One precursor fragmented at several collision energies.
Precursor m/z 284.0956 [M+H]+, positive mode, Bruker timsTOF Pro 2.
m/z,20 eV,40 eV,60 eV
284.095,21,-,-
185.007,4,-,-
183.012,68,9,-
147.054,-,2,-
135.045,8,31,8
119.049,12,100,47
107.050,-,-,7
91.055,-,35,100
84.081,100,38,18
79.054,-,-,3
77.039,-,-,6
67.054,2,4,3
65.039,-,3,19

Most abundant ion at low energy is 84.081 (C5H10N+); at high energy it is 91.055 (C7H7+).
Formula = C13H17NO4S
Smiles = O=S(=O)(NCC1CCCO1)c1ccc2c(c1)CCO2
